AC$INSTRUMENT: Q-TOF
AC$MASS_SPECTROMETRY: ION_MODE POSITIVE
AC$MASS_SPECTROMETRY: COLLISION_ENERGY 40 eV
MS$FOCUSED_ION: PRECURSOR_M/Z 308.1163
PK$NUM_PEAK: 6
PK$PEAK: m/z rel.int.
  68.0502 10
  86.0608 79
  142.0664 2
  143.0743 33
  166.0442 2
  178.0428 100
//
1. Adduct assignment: [M+H]+
2. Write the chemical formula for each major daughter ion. 178.0428 C10H9ClN+; 143.0743 C10H9N+; 86.0608 C4H8NO+; 68.0502 C4H6N+
3. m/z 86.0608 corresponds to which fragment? C4H8NO+
4. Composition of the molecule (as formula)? C15H18ClN3O2
5. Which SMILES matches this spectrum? O=C(NCCc1c[nH]c2ccc(Cl)cc12)C1CC(O)CN1
6. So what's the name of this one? N-[2-(5-chloro-1H-indol-3-yl)ethyl]-4-hydroxypyrrolidine-2-carboxamide
